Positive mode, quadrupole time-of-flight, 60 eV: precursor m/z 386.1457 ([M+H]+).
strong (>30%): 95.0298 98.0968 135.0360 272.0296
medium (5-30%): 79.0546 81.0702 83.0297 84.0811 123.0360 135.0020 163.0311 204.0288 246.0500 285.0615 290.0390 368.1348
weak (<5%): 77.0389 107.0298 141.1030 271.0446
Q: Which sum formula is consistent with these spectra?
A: C19H20FN5OS
Q: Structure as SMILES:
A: C1(CN)CCCCN1C(=O)c1nc(-c2cccs2)n(-c2ccc(F)cc2)n1
Q: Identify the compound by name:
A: 1-{1-[1-(4-fluorophenyl)-5-(thiophen-2-yl)-1H-1,2,4-triazole-3-carbonyl]piperidin-2-yl}methanamine
